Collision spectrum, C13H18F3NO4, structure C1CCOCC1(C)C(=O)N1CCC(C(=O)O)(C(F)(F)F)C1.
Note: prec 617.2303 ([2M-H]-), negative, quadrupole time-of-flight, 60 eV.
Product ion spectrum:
M [5-30%]: [109.0275 [C4H4F3-] 98.0414]
S [above 30% of base peak]: [142.0872 [C7H12NO2-] 224.1098 244.1164 204.1037 178.1239 [C11H16NO-]]
CCS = 229.8
